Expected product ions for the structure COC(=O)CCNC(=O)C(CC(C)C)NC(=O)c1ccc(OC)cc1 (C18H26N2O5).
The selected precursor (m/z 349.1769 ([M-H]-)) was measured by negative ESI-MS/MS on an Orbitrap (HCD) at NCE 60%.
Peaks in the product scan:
41.003 / 14
41.998 / 100
73.029 / 4
93.034 / 5
108.021 / 4
118.029 / 13
120.020 / 6
150.055 / 4
162.055 / 22
188.034 / 17
191.045 / 4
231.089 / 4
